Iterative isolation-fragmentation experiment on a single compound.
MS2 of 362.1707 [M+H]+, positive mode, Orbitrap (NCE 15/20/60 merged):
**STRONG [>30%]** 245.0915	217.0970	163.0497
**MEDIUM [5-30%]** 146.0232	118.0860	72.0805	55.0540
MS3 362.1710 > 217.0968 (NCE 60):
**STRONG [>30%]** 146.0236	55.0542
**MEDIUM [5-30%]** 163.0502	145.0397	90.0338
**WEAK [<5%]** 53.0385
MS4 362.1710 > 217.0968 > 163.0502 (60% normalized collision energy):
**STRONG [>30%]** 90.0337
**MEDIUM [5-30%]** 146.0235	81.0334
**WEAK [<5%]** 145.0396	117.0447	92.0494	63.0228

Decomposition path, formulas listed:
C18H24N3O5+ -(C6H11NO3)-> C12H13N2O2+ -(C4H6)-> C8H7N2O2+
What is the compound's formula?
C18H23N3O5
Molecule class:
Organic acids and derivatives / Carboxylic acids and derivatives
Q: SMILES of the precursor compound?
c1ccc2c(=O)n(C(C(=O)NC(C(=O)O)C(C)C)C(C)C)c(=O)[nH]c2c1
State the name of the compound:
(S)-2-((S)-2-(2,4-dioxo-1,2-dihydroquinazolin-3(4H)-yl)-3-methylbutanamido)-3-methylbutanoic acid
